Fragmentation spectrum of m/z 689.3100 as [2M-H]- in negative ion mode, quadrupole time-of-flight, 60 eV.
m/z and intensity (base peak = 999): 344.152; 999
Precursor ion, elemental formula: C40H37N10O2-
Suggest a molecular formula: C20H19N5O
Substructures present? amide; pyridine; piperidine
Any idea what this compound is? 4-{1H-pyrrolo[2,3-b]pyridin-3-yl}-1-{1H-pyrrolo[2,3-b]pyridine-6-carbonyl}piperidine
Candidate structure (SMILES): O=C(c1ccc2cc[nH]c2n1)N1CCC(c2c[nH]c3ncccc23)CC1
